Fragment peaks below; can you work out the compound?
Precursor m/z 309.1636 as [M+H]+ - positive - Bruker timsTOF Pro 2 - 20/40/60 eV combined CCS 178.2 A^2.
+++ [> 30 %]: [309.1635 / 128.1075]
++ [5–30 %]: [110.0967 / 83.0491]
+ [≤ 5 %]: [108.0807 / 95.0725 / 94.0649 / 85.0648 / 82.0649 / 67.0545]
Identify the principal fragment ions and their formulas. 128.1075 C7H14NO+, 110.0967 C7H12N+, 83.0491 C5H7O+
So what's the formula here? C16H24N2O2S
Present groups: amide, alcohol, tertiary amine, piperidine, thiophene
What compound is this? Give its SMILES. O=C(CCN1CCC(CO)CC1)N1CCc2sccc2C1
